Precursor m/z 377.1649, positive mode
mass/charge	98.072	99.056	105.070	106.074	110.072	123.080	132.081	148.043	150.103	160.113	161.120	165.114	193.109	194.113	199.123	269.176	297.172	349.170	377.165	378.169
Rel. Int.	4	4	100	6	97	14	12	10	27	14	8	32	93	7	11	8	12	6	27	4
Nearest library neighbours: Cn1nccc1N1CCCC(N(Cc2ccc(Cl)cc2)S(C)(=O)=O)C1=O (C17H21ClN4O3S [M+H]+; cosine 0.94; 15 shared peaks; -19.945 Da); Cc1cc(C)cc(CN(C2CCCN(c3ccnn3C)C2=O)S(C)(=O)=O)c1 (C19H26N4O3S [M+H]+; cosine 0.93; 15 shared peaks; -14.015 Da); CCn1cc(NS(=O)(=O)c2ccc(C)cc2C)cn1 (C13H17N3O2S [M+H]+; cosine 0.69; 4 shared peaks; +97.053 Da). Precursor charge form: [M+H]+. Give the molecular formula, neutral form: C18H24N4O3S. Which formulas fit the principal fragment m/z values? 297.172 C17H21N4O+, 193.109 C9H13N4O+, 165.114 C8H13N4+, 160.113 C11H14N+, 150.103 C8H12N3+, 132.081 C9H10N+, 110.072 C5H8N3+, 105.070 C8H9+. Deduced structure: Cc1ccccc1CN(C1CCCN(c2ccnn2C)C1=O)S(C)(=O)=O. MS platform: Bruker timsTOF Pro 2. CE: 40 eV. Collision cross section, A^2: 184.9.
